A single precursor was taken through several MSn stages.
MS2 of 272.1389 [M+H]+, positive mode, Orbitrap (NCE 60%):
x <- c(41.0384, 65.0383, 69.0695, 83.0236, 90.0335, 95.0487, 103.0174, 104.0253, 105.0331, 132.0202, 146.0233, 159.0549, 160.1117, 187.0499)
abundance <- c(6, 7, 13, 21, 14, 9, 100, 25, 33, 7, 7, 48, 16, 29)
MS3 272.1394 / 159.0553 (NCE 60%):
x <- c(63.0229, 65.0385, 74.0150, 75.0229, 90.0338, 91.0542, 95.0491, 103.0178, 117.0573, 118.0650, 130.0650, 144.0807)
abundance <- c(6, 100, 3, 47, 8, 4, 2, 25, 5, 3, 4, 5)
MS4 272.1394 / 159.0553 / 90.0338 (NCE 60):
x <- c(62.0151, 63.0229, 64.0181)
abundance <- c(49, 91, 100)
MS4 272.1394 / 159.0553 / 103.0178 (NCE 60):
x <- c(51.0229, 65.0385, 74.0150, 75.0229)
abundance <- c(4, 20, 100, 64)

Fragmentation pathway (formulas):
C15H18N3O2+, minus C6H11NO gives C9H7N2O+, minus C3H3NO gives C6H4N+
C15H18N3O2+, minus C6H11NO gives C9H7N2O+, minus C2H4N2 gives C7H3O+
{"formula": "C15H17N3O2", "smiles": "Cc1noc(-c2ccc(C(=O)N3CCCCC3)cc2)n1"}
